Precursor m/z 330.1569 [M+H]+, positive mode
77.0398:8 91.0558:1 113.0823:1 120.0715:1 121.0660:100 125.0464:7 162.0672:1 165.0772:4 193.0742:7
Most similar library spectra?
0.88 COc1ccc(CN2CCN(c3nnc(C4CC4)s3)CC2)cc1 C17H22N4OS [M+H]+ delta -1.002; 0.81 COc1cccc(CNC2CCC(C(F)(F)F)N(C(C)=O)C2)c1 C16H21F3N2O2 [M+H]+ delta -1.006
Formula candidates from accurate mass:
C16H19N5O3 (+2.5 ppm), C14H21F2N5S (+3.2 ppm), C8H24ClN9OS (-5.1 ppm), C9H24N5O6P (+9.7 ppm); 41 CHNOPSFCl formulas within 10 ppm
Formula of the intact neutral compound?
C16H19N5O3
Note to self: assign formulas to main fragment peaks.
125.0464 C4H5N4O+, 121.0660 C8H9O+, 77.0398 C6H5+
Rings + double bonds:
10
Assigned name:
1-[(4-methoxyphenyl)methyl]-N-(4-methyl-4H-1,2,4-triazol-3-yl)-5-oxopyrrolidine-3-carboxamide
Annotated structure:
c1(NC(=O)C2CC(=O)N(Cc3ccc(OC)cc3)C2)nncn1C
Instrument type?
Bruker timsTOF Pro 2
Energy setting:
40 eV
Collision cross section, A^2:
168.6
